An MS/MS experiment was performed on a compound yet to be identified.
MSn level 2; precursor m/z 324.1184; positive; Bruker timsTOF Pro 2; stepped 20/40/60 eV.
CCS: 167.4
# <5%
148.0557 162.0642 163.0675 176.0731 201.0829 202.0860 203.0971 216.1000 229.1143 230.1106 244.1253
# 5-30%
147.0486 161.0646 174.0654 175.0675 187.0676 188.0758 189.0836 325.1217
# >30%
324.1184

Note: [M+H]+ assumed; M = 324.1184 - 1.0073 = 323.1111 Da.
Of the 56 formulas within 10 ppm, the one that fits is C15H18FN3O2S (+2.3 ppm, RDBE 8).
With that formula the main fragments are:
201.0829 C12H10FN2+, loss of C3H9NO2S
189.0836 C11H10FN2+, loss of C4H9NO2S
187.0676 C11H8FN2+, loss of C4H11NO2S
175.0675 C10H8FN2+, loss of C5H11NO2S
147.0486 C6H11O2S+, loss of C9H8FN3
Annotation: CS(=O)(=O)NC1CCCN(c2ccnc3cc(F)ccc23)C1, C15H18FN3O2S
Stereo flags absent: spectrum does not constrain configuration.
